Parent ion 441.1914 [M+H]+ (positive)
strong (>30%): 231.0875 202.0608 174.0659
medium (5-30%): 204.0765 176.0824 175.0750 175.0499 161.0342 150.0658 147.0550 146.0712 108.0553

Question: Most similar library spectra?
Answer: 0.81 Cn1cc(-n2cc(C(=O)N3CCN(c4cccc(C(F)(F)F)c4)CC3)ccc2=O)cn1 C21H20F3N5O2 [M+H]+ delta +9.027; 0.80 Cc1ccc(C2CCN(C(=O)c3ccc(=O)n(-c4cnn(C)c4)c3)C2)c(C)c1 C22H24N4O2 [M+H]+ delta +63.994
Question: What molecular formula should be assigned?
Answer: C23H25FN4O4
Question: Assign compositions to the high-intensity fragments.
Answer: 231.0875 C11H11N4O2+, 204.0765 C10H10N3O2+, 202.0608 C10H8N3O2+, 175.0499 C9H7N2O2+, 174.0659 C9H8N3O+, 161.0342 C8H5N2O2+, 147.0550 C8H7N2O+, 146.0712 C8H8N3+
Question: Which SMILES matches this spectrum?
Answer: COc1cc(OC)cc(C2(F)CCN(C(=O)c3ccc(=O)n(-c4cnn(C)c4)c3)CC2)c1
Question: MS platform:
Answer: Orbitrap ID-X
Question: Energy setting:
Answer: NCE 60%
